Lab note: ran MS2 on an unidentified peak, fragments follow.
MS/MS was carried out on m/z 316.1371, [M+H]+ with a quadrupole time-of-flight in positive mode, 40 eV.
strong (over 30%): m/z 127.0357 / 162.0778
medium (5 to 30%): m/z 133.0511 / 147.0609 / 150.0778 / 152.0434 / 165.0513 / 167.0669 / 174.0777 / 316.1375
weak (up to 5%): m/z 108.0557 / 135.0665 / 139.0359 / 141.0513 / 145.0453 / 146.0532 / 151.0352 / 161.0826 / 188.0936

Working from [M+H]+: M = 316.1371 - 1.0073 = 315.1298 Da.
My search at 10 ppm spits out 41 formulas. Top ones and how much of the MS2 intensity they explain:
C11H21N7S2 -0.5 ppm, 72%
C16H15F2N5 +0.9 ppm, 100%
C13H16F3N5O -2.8 ppm, 100%
C13H19F2N5S -9.8 ppm, 100%
Rather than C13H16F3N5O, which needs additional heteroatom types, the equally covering C16H15F2N5 is selected (+0.9 ppm, RDBE 11).
Given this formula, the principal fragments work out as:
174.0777 C8H8N5+, loss of C8H8F2
167.0669 C10H9F2+, loss of C6H7N5
165.0513 C10H7F2+, loss of C6H9N5
162.0778 C7H8N5+, loss of C9H8F2
152.0434 C9H6F2+, loss of C7H10N5
150.0778 C6H8N5+, loss of C10H8F2
147.0609 C10H8F+, loss of C6H8FN5
133.0511 C6H5N4+, loss of C10H11F2N
127.0357 C7H5F2+, loss of C9H11N5
Structural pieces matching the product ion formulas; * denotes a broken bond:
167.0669 *CC(C*)Cc1ccc(F)c(F)c1
165.0513 *CC(C*)Cc1ccc(F)c(F)c1
150.0778 *N(*)c1ncnc2c1cnn2C
133.0511 *c1ncnc2c1cnn2C
This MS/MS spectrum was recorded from Cn1ncc2c(N3CC(Cc4ccc(F)c(F)c4)C3)ncnc21, which has the formula C16H15F2N5.
